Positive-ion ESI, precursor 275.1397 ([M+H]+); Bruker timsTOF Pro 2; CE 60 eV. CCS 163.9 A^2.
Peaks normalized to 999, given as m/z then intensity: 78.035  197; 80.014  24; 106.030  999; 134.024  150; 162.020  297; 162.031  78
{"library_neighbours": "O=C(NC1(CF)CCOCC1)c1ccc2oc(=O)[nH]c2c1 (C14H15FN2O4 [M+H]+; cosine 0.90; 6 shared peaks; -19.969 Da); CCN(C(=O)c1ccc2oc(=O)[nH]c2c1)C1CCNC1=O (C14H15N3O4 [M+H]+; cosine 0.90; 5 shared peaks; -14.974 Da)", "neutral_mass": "274.1317", "formula": "C15H18N2O3", "smiles": "CC(C)C1(CNC(=O)c2cccc3oc(=O)[nH]c23)CC1"}
